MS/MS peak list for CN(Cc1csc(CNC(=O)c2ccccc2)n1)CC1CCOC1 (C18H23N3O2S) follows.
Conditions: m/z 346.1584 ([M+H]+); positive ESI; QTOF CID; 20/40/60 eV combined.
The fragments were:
strong (>30%): 105.034 231.059 346.159
medium (5-30%): 77.039 134.061
weak (<5%): 98.006 233.061
